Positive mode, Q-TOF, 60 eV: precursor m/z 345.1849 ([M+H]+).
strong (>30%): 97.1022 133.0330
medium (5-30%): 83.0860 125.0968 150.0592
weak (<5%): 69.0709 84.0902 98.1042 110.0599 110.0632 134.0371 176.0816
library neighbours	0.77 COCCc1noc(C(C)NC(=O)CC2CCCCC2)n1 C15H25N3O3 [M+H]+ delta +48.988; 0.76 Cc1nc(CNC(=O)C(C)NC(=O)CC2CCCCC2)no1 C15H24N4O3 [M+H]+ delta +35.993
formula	C16H28N2O4S
fragments	150.0592 C5H12NO2S+; 133.0330 C5H9O2S+; 125.0968 C8H13O+; 97.1022 C7H13+; 83.0860 C6H11+
smiles	S1(=O)(=O)CCC(CNC(=O)C(C)NC(=O)CC2CCCCC2)C1
